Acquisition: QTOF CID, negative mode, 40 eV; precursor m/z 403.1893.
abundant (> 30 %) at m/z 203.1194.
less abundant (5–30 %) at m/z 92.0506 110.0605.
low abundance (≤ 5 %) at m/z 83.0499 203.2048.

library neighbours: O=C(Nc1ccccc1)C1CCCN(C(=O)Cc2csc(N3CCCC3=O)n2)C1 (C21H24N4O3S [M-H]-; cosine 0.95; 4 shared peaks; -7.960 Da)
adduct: [M-H]-
candidate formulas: C12H33N6O5PS (-1.2 ppm), C22H24N6O2 (+1.2 ppm), C17H34ClFO7 (-2.8 ppm), C17H25ClN10 (+3.4 ppm); 108 CHNOPSFCl formulas within 10 ppm
formula: C22H24N6O2
precursor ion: C22H23N6O2-
smiles: O=C(Nc1ccccc1)C1CCCN(C(=O)NCc2ccnc(-n3cccn3)c2)C1
name: N3-phenyl-N1-{[2-(1H-pyrazol-1-yl)pyridin-4-yl]methyl}piperidine-1,3-dicarboxamide
